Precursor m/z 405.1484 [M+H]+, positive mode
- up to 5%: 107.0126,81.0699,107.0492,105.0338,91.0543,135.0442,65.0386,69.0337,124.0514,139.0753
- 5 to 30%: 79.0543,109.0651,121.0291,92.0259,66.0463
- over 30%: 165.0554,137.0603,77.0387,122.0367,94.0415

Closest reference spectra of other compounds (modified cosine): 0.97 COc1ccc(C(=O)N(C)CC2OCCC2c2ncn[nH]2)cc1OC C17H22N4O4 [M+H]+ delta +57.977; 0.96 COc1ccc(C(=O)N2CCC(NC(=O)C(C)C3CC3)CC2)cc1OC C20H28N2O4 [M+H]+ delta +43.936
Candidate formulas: C15H27F2O8P (-0.1 ppm), C20H24N2O5S (+1.3 ppm), C18H23F3N2O3S (+7.4 ppm), C14H29O11P (-9.0 ppm); 159 CHNOPSFCl formulas within 10 ppm
Chemical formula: C20H24N2O5S
Fragment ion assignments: 165.0554 C9H9O3+, 137.0603 C8H9O2+, 77.0387 C6H5+
Key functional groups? amide, methoxy, sulfonamide, benzene ring, piperazine
Canonical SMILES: COc1ccc(C(=O)N2CCN(S(=O)(=O)c3ccc(C)cc3)CC2)cc1OC
Instrument: Bruker timsTOF Pro 2
Energy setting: 60 eV
Collision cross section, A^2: 198.8
